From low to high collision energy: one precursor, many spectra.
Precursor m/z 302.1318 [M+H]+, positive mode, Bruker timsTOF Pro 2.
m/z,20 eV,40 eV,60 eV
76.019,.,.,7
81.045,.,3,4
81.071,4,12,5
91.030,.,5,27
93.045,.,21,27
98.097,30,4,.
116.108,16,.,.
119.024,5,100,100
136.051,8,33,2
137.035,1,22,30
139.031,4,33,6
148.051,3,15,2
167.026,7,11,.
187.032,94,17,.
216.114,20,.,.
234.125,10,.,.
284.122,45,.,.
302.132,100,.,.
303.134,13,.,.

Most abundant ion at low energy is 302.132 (C13H18F2N3O3+); at high energy it is 119.024 (C6H3N2O+).
Label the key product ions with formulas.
284.122 C13H16F2N3O2+; 187.032 C7H5F2N2O2+; 119.024 C6H3N2O+; 116.108 C6H14NO+; 98.097 C6H12N+; 81.071 C6H9+
Which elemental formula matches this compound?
C13H17F2N3O3
Structure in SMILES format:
O=C(NCC1CCCC1O)Nc1ccc(OC(F)F)nc1
